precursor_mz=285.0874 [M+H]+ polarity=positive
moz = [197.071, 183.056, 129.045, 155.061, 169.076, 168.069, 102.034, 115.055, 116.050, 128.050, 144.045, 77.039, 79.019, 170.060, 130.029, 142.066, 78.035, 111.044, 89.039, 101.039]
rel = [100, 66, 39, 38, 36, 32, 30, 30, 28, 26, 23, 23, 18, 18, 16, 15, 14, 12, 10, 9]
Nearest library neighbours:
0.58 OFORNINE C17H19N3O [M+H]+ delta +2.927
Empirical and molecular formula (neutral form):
C15H12N2O4
Which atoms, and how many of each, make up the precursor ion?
C15H13N2O4+
Which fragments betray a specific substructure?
77.039 = phenyl
Annotation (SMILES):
COC(=O)c1ccc(Cc2nc3ccccc3c(=O)[nH]2)o1
Name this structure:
methyl 5-[(4-oxo-3,4-dihydroquinazolin-2-yl)methyl]furan-2-carboxylate
MS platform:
Bruker timsTOF Pro 2
CE:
60 eV
CCS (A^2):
162.2
